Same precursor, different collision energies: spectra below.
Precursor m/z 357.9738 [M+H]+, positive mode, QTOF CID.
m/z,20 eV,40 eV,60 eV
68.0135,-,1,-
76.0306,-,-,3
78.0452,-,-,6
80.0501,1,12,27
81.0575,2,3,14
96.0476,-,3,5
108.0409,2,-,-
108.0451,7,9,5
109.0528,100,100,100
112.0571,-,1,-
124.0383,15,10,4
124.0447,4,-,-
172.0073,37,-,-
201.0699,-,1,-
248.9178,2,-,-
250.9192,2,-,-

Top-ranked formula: C13H12BrNO4S. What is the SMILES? COc1ccc(Br)cc1S(=O)(=O)Nc1cccc(O)c1. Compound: 5-bromo-N-(3-hydroxyphenyl)-2-methoxybenzene-1-sulfonamide.
